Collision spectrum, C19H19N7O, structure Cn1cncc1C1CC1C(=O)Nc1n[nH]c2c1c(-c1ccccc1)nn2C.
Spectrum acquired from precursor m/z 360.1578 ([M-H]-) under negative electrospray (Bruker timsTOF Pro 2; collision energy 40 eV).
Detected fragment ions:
mz,intensity,formula
168.0567,10,C10H6N3-
182.0603,48,
195.0676,5,C11H7N4-
197.0832,100,C11H9N4-
